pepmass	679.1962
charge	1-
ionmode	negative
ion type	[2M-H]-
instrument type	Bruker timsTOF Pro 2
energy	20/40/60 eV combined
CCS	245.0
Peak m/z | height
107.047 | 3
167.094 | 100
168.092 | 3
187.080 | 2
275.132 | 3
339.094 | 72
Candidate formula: C14H17FN4O3S
Fragment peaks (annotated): 167.094 C7H11N4O-
Notes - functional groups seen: methoxy, sulfonamide, benzene ring, pyrrolidine, aryl fluoride
Inferred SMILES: COC1CN(S(=O)(=O)Cc2ccc(F)cc2)CC1c1c[nH]nn1
